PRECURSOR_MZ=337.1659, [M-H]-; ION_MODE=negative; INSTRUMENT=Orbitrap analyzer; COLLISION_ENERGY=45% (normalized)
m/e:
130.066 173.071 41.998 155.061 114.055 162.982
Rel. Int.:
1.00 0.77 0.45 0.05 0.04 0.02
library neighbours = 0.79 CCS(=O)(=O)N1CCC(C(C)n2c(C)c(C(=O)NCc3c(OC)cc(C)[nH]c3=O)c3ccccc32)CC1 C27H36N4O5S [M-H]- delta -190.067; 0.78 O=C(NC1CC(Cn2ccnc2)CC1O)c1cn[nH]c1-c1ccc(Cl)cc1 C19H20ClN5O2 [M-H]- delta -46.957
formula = C19H22N4O2
diagnostic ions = 41.998 = cyanate
smiles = Cc1ccc2[nH]c(C(=O)NC3CCCc4c3cnn4CCO)cc2c1
